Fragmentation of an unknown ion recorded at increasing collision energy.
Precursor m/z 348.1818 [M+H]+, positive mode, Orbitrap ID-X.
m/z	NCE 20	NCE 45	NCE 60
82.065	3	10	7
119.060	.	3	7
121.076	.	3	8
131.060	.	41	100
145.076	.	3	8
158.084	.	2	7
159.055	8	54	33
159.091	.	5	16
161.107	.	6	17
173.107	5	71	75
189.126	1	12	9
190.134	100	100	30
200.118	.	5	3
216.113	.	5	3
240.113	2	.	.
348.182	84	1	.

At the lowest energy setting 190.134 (C11H16N3+) is the base peak; at the highest, 131.060 (C8H7N2+) is.
{"fragments": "190.134 C11H16N3+, 189.126 C11H15N3+, 173.107 C11H13N2+, 161.107 C10H13N2+, 159.091 C10H11N2+, 159.055 C9H7N2O+, 131.060 C8H7N2+", "formula": "C20H21N5O", "smiles": "O=C(Cc1[nH]nc2ccccc12)N1Cc2ncccc2N2CCCC2C1"}
